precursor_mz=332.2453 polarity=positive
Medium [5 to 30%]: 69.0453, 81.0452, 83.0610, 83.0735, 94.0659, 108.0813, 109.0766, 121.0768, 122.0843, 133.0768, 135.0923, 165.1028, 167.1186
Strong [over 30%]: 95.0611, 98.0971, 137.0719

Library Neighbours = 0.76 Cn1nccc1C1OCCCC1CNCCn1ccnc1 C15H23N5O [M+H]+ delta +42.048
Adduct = [M+H]+
Formula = C18H29N5O
Groups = secondary amine; pyrazole
Smiles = CC(C)C(Cn1cccn1)NCC1CCCOC1c1ccnn1C
Instrument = Bruker timsTOF Pro 2
Collision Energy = 60 eV
Ccs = 176.5
